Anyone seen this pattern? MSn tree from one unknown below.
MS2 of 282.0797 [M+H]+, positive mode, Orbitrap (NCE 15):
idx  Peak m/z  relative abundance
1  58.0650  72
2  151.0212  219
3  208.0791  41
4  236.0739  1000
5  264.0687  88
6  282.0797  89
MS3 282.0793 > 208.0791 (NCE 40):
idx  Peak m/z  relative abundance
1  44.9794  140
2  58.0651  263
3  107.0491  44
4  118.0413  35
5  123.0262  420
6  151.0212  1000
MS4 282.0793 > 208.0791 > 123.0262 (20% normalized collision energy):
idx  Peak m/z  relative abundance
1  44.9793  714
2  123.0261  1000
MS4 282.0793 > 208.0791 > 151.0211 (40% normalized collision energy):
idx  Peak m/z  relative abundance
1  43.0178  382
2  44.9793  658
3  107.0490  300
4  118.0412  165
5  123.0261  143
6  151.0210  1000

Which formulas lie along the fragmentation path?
C13H16NO4S+ -(C2H2O3)-> C11H14NOS+ -(C4H7NO)-> C7H7S+
C13H16NO4S+ -(C2H2O3)-> C11H14NOS+ -(C3H7N)-> C8H7OS+
Write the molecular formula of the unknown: C13H15NO4S. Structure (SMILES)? CC(C)(NC(=O)C1CSc2ccccc2O1)C(=O)O.
